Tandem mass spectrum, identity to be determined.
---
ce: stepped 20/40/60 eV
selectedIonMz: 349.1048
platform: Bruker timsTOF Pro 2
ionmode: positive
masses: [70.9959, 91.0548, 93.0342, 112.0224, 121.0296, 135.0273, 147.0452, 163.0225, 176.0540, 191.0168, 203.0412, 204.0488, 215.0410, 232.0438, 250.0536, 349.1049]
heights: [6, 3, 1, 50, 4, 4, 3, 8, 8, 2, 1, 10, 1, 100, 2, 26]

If [M+H]+ is correct, the neutral compound is 349.1048 - 1.0073 = 348.0975 Da.
Accurate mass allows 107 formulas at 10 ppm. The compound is C17H20N2O2S2 (+2.6 ppm, 9 rings plus double bonds).
Peak-by-peak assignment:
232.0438 C12H10NO2S+, loss of C5H11NS
204.0488 C11H10NOS+, loss of C6H11NOS
176.0540 C10H10NS+, loss of C7H11NO2S
163.0225 C9H7OS+, loss of C8H14N2OS
121.0296 C7H5O2+, loss of C10H16N2S2
112.0224 C5H6NS+, loss of C12H15NO2S
70.9959 C3H3S+, loss of C14H18N2O2S
Here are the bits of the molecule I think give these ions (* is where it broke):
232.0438 *C(=O)c1cccc(OCc2csc(C)n2)c1
204.0488 *c1cccc(OCc2csc(C)n2)c1
121.0296 *Oc1cccc(C(*)=O)c1
112.0224 *Cc1csc(C)n1
Annotation: CC1CN(C(=O)c2cccc(OCc3csc(C)n3)c2)CCS1, C17H20N2O2S2
The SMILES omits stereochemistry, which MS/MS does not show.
